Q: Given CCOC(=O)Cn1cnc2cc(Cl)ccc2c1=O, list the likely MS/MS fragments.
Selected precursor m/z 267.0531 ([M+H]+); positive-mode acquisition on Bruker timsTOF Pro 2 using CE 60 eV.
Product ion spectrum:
90.034:0.29
99.000:0.42
126.011:0.55
135.996:0.38
154.006:0.48
163.006:0.34
163.990:0.56
181.017:1.00
Collision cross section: 157.1
